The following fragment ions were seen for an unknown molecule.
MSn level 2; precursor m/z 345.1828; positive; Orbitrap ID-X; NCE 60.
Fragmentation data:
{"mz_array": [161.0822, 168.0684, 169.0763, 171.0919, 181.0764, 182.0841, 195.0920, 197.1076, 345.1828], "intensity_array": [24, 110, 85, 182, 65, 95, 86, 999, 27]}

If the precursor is [M+H]+, then M = 345.1828 - 1.0073 = 344.1755 Da.
28 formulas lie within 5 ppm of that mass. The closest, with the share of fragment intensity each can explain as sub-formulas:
C17H21FN6O -1.6 ppm, 100%
C20H20N6 +1.7 ppm, 100%
C9H23ClF2N10 -2.5 ppm, 82%
C19H25ClN4 -3.6 ppm, 100%
C14H22F2N6O2 -5.0 ppm, 14%
Coverage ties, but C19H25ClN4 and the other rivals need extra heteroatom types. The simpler C20H20N6 is right (+1.7 ppm; RDBE 14).
Can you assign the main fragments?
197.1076 C13H13N2+, loss of C7H8N4
195.0920 C13H11N2+, loss of C7H10N4
182.0841 C12H10N2+, loss of C8H11N4
181.0764 C12H9N2+, loss of C8H12N4
171.0919 C11H11N2+, loss of C9H10N4
169.0763 C11H9N2+, loss of C9H12N4
168.0684 C11H8N2+, loss of C9H13N4
Here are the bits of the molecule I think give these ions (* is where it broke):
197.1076 *CCC(CC*)c1ccc2cccnc2n1
195.0920 *CCC(CC*)c1ccc2cccnc2n1
The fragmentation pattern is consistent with Cn1c(N2CCC(c3ccc4cccnc4n3)CC2)nc2cccnc21, formula C20H20N6.
